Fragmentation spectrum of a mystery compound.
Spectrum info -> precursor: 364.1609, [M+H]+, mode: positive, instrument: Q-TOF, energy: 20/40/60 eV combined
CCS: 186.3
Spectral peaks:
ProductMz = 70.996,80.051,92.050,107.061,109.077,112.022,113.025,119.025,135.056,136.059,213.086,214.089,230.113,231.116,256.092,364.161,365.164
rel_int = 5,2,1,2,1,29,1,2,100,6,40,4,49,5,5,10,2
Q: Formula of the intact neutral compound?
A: C17H22FN5OS
Q: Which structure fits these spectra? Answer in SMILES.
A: C1C(F)CC(CNC(=O)Nc2cncc(C)c2)N1Cc1csc(C)n1
